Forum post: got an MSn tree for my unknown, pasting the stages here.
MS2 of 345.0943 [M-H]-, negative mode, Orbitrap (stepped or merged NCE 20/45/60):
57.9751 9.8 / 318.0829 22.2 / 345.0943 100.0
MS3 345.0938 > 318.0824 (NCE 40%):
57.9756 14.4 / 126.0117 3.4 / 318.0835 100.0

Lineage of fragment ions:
C17H18ClN4S- -(CHN)-> C16H17ClN3S-
Formula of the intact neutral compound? C17H19ClN4S
Report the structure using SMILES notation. CC1CCC2(CC1)C(Nc1cccc(Cl)c1)=NC(=S)N2CC#N
Proposed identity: {4-[(3-chlorophenyl)imino]-8-methyl-2-thioxo-1,3-diazaspiro[4.5]dec-1-yl}acetonitrile
